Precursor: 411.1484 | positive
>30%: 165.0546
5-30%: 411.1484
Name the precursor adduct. [M+H]+. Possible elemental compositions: C13H18N10O6 (+0.1 ppm), C21H22N4O3S (-0.3 ppm), C10H22ClF3N8O4 (+1.6 ppm), C14H28F2O9S (-2.6 ppm); 88 CHNOPSFCl formulas within 5 ppm. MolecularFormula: C21H22N4O3S. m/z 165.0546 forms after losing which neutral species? C12H14N4S. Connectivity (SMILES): COc1cccc(C(=O)N2CCN(c3ccc(-c4cccs4)nn3)CC2)c1OC. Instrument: Orbitrap ID-X. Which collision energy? NCE 30.
